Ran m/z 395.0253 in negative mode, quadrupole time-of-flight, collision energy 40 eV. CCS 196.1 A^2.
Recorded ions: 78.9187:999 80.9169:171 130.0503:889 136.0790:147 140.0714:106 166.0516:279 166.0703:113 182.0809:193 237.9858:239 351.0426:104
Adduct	[M-H]-
Formula	C16H17BrN2O5
Groups	carboxylic acid; amide; lactam; benzene ring; morpholine; aryl bromide
Smiles	O=C1C(C(=O)N2CCOCC2C(=O)O)CCN1c1ccccc1Br
